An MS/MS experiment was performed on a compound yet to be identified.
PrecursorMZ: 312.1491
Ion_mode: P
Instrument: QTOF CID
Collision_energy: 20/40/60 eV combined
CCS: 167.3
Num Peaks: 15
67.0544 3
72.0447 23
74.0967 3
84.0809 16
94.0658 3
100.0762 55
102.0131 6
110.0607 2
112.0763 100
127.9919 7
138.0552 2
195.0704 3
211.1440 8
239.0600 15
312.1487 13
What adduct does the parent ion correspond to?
[M+H]+
What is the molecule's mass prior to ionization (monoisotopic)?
311.1416
What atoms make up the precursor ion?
C13H22N5O2S+
What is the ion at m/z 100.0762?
C5H10NO+
Anyone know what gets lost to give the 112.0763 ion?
C7H12N4OS
Formula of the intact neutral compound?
C13H21N5O2S
Sum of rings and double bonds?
6
Give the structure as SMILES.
CCN(CC)C(=O)N1CCC(C(=O)Nc2nncs2)CC1
